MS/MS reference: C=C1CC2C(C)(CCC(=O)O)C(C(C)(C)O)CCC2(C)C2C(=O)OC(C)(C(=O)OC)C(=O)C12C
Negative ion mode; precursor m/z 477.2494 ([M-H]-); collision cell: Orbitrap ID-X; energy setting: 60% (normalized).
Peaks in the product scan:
57.0342 (rel. 1.000) = C3H5O-
59.0135 (rel. 0.544) = C2H3O2-
85.0292 (rel. 0.326) = C4H5O2-
181.0507 (rel. 0.342) = C9H9O4-
255.1378 (rel. 0.326) = C17H19O2-
287.1650 (rel. 0.306) = C18H23O3-
